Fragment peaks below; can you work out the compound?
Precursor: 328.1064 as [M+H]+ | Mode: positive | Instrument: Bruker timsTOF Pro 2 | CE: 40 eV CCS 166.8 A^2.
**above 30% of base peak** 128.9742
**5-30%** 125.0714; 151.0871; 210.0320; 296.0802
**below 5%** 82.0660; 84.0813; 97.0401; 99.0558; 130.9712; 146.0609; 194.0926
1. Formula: C14H18ClN3O4
2. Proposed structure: COCCN1C(=O)NC2CN(C(=O)c3ccc(Cl)o3)CCC21
